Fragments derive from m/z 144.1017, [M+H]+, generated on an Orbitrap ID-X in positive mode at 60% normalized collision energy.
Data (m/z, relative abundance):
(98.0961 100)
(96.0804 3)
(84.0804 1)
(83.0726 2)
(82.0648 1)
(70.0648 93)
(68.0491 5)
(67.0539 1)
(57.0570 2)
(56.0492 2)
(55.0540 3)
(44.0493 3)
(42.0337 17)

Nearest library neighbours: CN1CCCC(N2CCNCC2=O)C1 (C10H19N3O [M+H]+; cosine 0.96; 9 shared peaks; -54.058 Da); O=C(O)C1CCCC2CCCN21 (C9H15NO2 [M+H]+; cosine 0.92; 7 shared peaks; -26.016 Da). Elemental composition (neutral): C7H13NO2. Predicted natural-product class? Alkaloids > Ornithine alkaloids. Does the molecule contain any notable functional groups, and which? carboxylic acid; tertiary amine; piperidine. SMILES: CN1CCCCC1C(=O)O. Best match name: 1-Methylpiperidine-2-carboxylic acid.
